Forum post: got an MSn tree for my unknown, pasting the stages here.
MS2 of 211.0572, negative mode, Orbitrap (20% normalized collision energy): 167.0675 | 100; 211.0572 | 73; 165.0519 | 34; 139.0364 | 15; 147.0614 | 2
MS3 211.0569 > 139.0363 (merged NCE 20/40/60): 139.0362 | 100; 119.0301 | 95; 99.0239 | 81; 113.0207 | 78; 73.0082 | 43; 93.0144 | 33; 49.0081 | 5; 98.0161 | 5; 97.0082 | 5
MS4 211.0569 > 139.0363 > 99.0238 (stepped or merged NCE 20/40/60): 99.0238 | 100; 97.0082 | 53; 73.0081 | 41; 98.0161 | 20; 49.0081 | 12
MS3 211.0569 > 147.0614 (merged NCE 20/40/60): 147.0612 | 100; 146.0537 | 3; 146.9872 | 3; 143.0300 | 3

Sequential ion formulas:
C11H9F2O2- -(C3H4O2)-> C8H5F2- -(F2H2)-> C8H3-
C11H9F2O2- -(CHFO2)-> C10H8F-
- Adduct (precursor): [M-H]-
- State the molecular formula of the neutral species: C11H10F2O2
- Structural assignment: CC1(c2ccc(F)c(F)c2)CC1C(=O)O
